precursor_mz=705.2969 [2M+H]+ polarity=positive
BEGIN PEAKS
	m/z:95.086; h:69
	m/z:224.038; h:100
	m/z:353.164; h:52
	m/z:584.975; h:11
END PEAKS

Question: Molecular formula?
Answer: C17H24N2O4S
Question: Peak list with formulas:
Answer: 224.038 C10H10NO3S+, 95.086 C7H11+
Question: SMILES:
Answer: C1(=O)CCCc2cc(S(=O)(=O)NCC3CC(C)(C)CO3)ccc2N1
Question: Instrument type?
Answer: Bruker timsTOF Pro 2
Question: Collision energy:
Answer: 60 eV
Question: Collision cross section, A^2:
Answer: 283.9
